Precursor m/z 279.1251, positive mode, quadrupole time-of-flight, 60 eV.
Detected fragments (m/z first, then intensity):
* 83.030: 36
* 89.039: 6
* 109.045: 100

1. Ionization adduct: [M+H]+
2. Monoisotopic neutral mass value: 278.1179
3. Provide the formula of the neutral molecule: C13H15FN4O2
4. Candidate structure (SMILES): CN(Cc1ccc(F)cc1)C(=O)Cn1ncn(C)c1=O
